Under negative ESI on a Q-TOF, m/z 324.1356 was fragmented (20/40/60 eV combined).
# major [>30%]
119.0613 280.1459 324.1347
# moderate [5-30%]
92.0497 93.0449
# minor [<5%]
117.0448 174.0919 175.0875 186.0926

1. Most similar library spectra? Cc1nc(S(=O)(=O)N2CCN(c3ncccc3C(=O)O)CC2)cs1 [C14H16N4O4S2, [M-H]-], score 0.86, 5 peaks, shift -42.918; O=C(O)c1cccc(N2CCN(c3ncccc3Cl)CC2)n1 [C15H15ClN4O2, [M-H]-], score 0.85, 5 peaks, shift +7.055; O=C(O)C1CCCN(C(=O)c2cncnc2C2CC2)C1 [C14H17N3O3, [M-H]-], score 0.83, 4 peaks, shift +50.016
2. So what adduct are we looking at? [M-H]-
3. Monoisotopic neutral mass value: 325.1426
4. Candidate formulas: C18H19N3O3 (+0.7 ppm), C11H25ClN5O2P (-1.7 ppm), C18H19F4N (-7.6 ppm); 39 CHNOPSFCl formulas within 10 ppm
5. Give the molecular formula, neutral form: C18H19N3O3
6. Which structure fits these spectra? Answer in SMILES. O=C(O)c1cccc(N2CCCC(C(=O)Nc3ccccc3)C2)n1
